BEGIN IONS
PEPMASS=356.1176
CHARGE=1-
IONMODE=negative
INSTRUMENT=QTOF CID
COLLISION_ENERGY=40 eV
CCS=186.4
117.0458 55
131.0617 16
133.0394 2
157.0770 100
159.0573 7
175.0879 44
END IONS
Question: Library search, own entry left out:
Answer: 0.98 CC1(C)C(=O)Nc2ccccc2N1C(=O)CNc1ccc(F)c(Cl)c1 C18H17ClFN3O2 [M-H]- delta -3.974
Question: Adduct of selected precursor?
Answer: [M-H]-
Question: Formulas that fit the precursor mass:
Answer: C11H22Cl2FN7O (+0.5 ppm), C19H20ClN3O2 (+1.3 ppm), C11H24ClN5O4S (+3.1 ppm); 71 CHNOPSFCl formulas within 10 ppm
Question: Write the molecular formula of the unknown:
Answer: C19H20ClN3O2
Question: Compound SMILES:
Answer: Cc1cc(Cl)ccc1NCC(=O)N1c2ccccc2NC(=O)C1(C)C
